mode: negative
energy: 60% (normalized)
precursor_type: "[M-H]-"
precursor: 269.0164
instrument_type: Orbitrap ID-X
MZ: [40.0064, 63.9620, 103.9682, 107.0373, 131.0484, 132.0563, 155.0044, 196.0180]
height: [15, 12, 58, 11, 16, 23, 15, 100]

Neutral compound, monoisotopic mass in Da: 270.0245. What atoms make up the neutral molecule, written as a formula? C9H10N4O2S2. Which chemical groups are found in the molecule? aniline nitrogen, sulfonamide, benzene ring. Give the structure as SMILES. Cc1nnc(NS(=O)(=O)c2ccc(N)cc2)s1. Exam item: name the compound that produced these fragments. sulfamethizole.
